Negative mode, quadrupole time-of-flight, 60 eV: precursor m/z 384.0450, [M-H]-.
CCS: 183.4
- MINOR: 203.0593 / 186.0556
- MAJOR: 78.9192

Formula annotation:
C16H20BrNO5
Key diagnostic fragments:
78.9192 = bromide
Q: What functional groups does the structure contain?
carboxylic acid, amide, methoxy, benzene ring, pyrrolidine, aryl bromide
Assigned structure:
CCCOc1c(Br)cc(C(=O)N2CCCC2C(=O)O)cc1OC
